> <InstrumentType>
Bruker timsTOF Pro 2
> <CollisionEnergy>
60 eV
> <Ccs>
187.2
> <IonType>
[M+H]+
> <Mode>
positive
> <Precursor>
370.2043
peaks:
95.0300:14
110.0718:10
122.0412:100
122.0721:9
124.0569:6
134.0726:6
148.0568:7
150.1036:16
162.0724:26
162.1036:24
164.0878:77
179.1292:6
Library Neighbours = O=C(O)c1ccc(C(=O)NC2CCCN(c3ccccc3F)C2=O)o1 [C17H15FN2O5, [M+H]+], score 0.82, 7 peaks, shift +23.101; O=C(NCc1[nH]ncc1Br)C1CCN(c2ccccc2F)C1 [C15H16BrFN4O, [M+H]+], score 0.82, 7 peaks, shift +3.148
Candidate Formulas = C20H24FN5O (+1.4 ppm), C12H28FN7O3S (+3.2 ppm), C20H27N5S (-4.6 ppm), C12H25F2N7O4 (+9.2 ppm); 42 CHNOPSFCl formulas within 10 ppm
Formula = C20H24FN5O
Smiles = O=C(NCc1nnc(C2CC2)n1C1CC1)C1CCN(c2ccccc2F)C1
